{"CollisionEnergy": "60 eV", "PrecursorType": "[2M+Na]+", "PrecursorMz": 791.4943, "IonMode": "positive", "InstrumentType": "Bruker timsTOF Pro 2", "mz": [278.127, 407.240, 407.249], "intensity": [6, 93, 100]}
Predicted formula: C22H32N4O2. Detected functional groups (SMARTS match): methoxy; urea; benzene ring; piperidine; pyrazole. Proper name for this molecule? N-[3-tert-butyl-1-(2-methylphenyl)-1H-pyrazol-5-yl]-3-(methoxymethyl)piperidine-1-carboxamide. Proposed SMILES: COCC1CCCN(C(=O)Nc2cc(C(C)(C)C)nn2-c2ccccc2C)C1.
